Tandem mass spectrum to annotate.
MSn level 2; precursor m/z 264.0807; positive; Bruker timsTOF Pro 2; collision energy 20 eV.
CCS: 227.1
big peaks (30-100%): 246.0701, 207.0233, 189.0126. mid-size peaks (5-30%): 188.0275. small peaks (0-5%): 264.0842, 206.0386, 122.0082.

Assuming [M+H]+, what neutral mass results? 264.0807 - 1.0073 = 263.0734 Da.
Candidate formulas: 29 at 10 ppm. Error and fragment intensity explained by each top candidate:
C12H13N3O2S +2.2 ppm, 98%
C10H15FNO4P +4.4 ppm, 98%
C9H11F2N3O4 +6.3 ppm, 98%
C14H14ClNO2 +8.0 ppm, 98%
C13H14NO3P +8.7 ppm, 98%
Although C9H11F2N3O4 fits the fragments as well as C12H13N3O2S does, the formula is C12H13N3O2S (+2.2 ppm, RDBE 8).
Explaining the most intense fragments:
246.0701 C12H12N3OS+, loss of water (H2O)
189.0126 C9H5N2OS+, loss of C3H9NO
188.0275 C9H6N3S+, loss of C3H8O2
Note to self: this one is CC(CO)NC(=O)c1csc(-c2ccccn2)n1, C12H13N3O2S.
